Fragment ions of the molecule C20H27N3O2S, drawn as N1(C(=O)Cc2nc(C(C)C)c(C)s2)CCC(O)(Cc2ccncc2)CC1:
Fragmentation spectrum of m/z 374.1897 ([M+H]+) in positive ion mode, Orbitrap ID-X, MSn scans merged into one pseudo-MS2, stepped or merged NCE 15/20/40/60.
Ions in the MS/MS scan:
94.065 57.5 = C6H8N+ / 99.026 3.3 / 113.042 4.4 / 121.089 4.1 = C8H11N+ / 132.081 3.7 = C9H10N+ / 146.096 22.4 = C10H12N+ / 154.068 100.0 = C8H12NS+ / 158.096 5.7 = C11H12N+ / 175.123 12.4 = C11H15N2+ / 182.063 24.4 = C9H12NOS+ / 193.134 4.1 = C11H17N2O+ / 199.090 4.3 = C9H15N2OS+ / 200.074 5.7 / 281.132 31.8 = C14H21N2O2S+ / 356.178 3.3 = C20H26N3OS+ / 374.189 84.9 = C20H28N3O2S+.
